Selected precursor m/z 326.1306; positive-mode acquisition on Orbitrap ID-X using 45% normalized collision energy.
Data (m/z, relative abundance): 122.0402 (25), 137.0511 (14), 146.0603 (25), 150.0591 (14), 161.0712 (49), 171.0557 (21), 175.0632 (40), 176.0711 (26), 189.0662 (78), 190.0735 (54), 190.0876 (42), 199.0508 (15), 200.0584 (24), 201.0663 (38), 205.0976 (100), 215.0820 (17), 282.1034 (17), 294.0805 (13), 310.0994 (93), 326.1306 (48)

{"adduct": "[M+H]+", "formula": "C18H16FN3O2", "smiles": "COc1cc2c(cc1OC)-c1[nH]nc(Nc3cccc(F)c3)c1C2"}
